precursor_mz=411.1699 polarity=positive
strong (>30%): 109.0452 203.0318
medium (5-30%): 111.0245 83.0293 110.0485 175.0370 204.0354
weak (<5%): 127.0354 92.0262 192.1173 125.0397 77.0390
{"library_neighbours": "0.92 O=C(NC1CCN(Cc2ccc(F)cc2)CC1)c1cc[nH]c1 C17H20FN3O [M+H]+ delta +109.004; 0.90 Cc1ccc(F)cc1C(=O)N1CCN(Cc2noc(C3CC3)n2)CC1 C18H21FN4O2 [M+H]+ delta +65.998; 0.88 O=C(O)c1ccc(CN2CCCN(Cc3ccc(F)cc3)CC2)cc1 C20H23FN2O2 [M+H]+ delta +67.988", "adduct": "[M+H]+", "neutral_mass": "410.1617", "formula": "C21H22F4N2O2", "fragments": "203.0318 C9H6F3O2+; 175.0370 C8H6F3O+; 109.0452 C7H6F+", "groups": "amide; tertiary amine; benzene ring; piperidine; trifluoromethyl; aryl fluoride", "smiles": "C1CN(Cc2ccccc2F)CCC1NC(=O)c1ccc(OCC(F)(F)F)cc1", "name": "N-{1-[(2-fluorophenyl)methyl]piperidin-4-yl}-4-(2,2,2-trifluoroethoxy)benzamide", "instrument": "Bruker timsTOF Pro 2", "collision_energy": "60 eV", "ccs": "199.1"}
